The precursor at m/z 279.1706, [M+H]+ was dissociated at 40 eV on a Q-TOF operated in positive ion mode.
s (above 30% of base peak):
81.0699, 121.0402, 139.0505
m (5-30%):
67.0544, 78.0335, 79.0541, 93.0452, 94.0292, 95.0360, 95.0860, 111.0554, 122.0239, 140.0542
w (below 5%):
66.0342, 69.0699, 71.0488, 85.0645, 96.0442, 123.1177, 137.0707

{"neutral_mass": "278.1630", "formula": "C15H22N2O3", "groups": "amide, pyridine", "smiles": "CC(C)CC1OCCCC1NC(=O)c1cc[nH]c(=O)c1"}
